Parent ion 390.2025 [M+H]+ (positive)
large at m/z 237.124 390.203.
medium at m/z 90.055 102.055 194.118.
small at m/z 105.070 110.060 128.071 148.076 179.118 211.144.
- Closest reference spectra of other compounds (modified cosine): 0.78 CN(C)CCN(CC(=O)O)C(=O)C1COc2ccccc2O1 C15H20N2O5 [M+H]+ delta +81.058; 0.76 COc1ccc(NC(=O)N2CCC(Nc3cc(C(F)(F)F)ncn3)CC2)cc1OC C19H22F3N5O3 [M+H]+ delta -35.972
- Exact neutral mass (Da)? 389.1951
- Empirical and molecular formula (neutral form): C20H27N3O5
- Formula, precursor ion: C20H28N3O5+
- What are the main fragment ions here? 237.124 C12H17N2O3+, 211.144 C11H19N2O2+, 194.118 C11H16NO2+, 179.118 C10H15N2O+, 148.076 C9H10NO+, 102.055 C4H8NO2+, 90.055 C3H8NO2+
- Any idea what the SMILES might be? N1(C(=O)Nc2cccc(OC)c2OC)C2CCC1CC1(C2)CN(C)C(=O)CO1
- Which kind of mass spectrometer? Orbitrap ID-X
- Energy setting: 20% (normalized)
